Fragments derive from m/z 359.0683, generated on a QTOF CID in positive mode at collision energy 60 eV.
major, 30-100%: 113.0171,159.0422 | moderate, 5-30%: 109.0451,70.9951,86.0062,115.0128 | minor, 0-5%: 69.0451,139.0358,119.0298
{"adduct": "[M+H]+", "formula": "C15H13F3N2O3S", "smiles": "COC(=O)Cc1csc(NC(=O)Cc2cccc(C(F)(F)F)c2)n1"}
